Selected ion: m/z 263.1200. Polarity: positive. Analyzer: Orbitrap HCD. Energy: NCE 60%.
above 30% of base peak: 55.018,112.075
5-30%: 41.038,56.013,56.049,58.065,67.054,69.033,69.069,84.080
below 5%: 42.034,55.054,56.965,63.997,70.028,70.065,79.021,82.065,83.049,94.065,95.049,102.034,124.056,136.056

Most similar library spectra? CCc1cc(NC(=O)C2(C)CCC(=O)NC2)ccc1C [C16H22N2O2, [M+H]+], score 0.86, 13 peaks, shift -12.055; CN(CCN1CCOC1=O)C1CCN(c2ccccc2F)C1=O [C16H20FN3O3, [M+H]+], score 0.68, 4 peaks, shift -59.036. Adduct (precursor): [M+H]+. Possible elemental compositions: C9H18F4N2S (+0.2 ppm), C11H16F2N2O3 (-0.7 ppm), C6H17ClF2N6O (+2.6 ppm), C14H15FN2O2 (+3.7 ppm); 10 CHNOPSFCl formulas within 5 ppm. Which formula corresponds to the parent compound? C11H16F2N2O3. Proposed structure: CC1(C(=O)N2CC(OC(F)F)C2)CCC(=O)NC1.
